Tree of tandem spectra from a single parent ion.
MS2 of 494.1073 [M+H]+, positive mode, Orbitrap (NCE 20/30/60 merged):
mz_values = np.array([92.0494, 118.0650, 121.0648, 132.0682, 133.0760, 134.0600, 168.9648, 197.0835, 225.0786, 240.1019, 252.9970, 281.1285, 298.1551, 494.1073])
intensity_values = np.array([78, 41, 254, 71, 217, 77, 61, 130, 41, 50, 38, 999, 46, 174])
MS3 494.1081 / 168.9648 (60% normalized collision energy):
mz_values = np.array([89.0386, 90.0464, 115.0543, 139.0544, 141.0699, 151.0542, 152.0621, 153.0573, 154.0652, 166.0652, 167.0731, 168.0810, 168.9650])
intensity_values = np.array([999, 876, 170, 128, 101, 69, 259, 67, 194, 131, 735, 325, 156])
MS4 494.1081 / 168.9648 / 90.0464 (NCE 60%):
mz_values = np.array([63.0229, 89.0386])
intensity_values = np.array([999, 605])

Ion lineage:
C25H25BrN3O3+, minus C18H19N3O3 gives C7H6Br+, minus Br gives C7H6+
Write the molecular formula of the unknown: C25H24BrN3O3. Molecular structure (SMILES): COc1ccc(CC(=O)Nc2ccc(C(C)=NNC(=O)Cc3ccc(Br)cc3)cc2)cc1.
